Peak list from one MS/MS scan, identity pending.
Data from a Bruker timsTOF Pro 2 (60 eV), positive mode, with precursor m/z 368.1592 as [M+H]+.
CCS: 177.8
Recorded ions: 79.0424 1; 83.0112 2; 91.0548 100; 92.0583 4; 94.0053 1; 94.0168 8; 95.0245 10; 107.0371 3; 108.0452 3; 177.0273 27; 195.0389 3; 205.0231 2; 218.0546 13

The [M+H]+ assignment implies a neutral mass of 368.1592 - 1.0073 = 367.1519 Da.
Taking C18H20F3N3O2 from the 77 candidates at 10 ppm (+3.2 ppm error, RDBE 9).
Main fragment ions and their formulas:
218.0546 C8H7F3N3O+, loss of C10H14O
177.0273 C6H4F3N2O+, loss of C12H17NO
95.0245 C4H3N2O+, loss of C14H18F3NO
91.0548 C7H7+, loss of C11H14F3N3O2; benzyl/tropylium
Substructures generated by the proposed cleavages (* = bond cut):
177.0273 *c1ccc(OCC(F)(F)F)nn1
95.0245 *Oc1ccc(*)nn1
91.0548 *Cc1ccccc1
All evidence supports C18H20F3N3O2 with the connectivity CCC(Cc1ccccc1)N(C)C(=O)c1ccc(OCC(F)(F)F)nn1.
